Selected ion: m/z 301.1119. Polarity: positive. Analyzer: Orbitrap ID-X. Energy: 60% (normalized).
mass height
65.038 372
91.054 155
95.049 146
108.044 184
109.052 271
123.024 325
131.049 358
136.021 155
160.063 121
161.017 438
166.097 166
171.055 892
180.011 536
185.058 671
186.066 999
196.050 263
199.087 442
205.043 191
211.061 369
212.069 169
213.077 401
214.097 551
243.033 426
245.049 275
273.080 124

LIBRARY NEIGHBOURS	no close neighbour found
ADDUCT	[M+H]+
FORMULA	C15H16N4OS
FRAGMENTS	243.033 C11H7N4OS+; 213.077 C11H9N4O+; 65.038 C5H5+
GROUPS	thioether; benzene ring
SMILES	n1c(-c2ccc(OCC)cc2)ccc2nnc(SCC)n12
